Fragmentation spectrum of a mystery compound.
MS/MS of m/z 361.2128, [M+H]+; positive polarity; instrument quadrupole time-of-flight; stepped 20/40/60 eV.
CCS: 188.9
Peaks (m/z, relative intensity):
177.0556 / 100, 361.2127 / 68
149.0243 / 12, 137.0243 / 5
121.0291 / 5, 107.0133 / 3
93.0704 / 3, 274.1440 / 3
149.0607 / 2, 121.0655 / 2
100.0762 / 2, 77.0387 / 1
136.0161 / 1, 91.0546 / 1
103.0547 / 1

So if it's [M+H]+, the molecule itself is 361.2128 - 1.0073 = 360.2055 Da.
Tolerance 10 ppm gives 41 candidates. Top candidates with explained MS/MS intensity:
C13H28N8O2S -0.2 ppm, 97%
C20H28N2O4 +1.7 ppm, 98%
C18H30F2N2OS +2.3 ppm, 93%
C15H29ClN6O2 +4.1 ppm, 91%
C11H27F3N8S +6.6 ppm, 87%
C20H28N2O4 accounts for the largest share of fragment intensity and is selected (+1.7 ppm, RDBE 8).
Annotated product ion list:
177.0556 C10H9O3+, loss of C10H20N2O
149.0243 C8H5O3+, loss of C12H24N2O
137.0243 C7H5O3+, loss of C13H24N2O
121.0291 C7H5O2+, loss of C13H24N2O2
107.0133 C6H3O2+, loss of C14H26N2O2
93.0704 C7H9+, loss of C13H20N2O4
Pieces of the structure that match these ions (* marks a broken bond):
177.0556 *C(=O)c1ccc2c(c1)OCCCO2
The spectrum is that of 4-{[1-(3,4-dihydro-2H-1,5-benzodioxepine-7-carbonyl)piperidin-3-yl]methyl}morpholine, C20H28N2O4, SMILES O1CCCOc2ccc(C(=O)N3CCCC(CN4CCOCC4)C3)cc21.
